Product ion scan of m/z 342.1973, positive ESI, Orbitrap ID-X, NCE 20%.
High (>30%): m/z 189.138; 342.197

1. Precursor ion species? [M+H]+
2. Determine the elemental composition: C20H24FN3O
3. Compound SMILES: Cc1ccccc1N1CCN(CCC(=O)Nc2ccc(F)cc2)CC1
